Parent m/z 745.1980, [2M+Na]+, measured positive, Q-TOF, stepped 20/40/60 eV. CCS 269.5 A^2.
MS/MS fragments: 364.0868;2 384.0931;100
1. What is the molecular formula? C18H14F3N3O2
